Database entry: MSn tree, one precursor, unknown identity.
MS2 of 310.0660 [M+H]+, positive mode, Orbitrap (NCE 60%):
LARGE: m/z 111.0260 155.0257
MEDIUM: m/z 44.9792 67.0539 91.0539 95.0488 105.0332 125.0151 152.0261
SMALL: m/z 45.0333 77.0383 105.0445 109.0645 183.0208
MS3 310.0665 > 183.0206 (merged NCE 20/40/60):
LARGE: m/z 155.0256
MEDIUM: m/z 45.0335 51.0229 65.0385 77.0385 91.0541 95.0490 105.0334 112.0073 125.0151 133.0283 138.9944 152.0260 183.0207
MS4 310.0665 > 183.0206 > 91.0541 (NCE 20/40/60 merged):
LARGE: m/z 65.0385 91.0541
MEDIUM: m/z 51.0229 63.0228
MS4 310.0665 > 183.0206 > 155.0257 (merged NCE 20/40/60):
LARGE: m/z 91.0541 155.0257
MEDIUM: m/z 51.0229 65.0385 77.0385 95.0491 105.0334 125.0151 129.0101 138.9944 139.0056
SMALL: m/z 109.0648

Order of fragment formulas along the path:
C15H17ClNO2S+ -(C6H9NS)-> C9H8ClO2+ -(C2HClO2)-> C7H7+
C15H17ClNO2S+ -(C6H9NS)-> C9H8ClO2+ -(CO)-> C8H8ClO+
- Molecular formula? C15H16ClNO2S
- Assigned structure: c1ccc(Cl)c(C(NCCc2cccs2)C(=O)OC)c1
